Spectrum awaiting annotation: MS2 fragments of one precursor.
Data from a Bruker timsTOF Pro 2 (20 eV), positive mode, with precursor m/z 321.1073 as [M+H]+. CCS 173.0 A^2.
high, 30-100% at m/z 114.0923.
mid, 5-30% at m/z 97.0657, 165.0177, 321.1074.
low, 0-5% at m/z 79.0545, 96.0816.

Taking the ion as [M+H]+, the neutral mass is 321.1073 - 1.0073 = 320.1000 Da.
Taking C16H17FN2O2S from the 67 candidates at 10 ppm (+1.7 ppm error, RDBE 9).
Breaking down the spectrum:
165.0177 C9H6FS+, loss of C7H12N2O2
114.0923 C6H12NO+, loss of C10H6FNOS
97.0657 C6H9O+, loss of C10H9FN2OS
79.0545 C6H7+, loss of C10H11FN2O2S
Substructure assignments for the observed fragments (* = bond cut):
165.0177 *Cc1cc2cc(F)ccc2s1
114.0923 *NC1CC2CCC1O2
97.0657 *C1CC2CCC1O2
Record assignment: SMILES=c12cc(F)ccc1sc(CNC(=O)NC1CC3CCC1O3)c2; formula=C16H17FN2O2S
